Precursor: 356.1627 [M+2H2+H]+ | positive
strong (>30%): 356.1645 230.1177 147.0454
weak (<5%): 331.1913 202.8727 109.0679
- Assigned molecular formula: C16H21N3O4S
- Peak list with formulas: 147.0454 C9H7O2+
- Best-matching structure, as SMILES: CC(C)n1cc(S(=O)(=O)N2CCOC(c3cccc(O)c3)C2)cn1
- Name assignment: 3-(4-{[1-(propan-2-yl)-1H-pyrazol-4-yl]sulfonyl}morpholin-2-yl)phenol
- Instrument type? Bruker timsTOF Pro 2
- CE: 20/40/60 eV combined
- CCS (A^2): 192.2
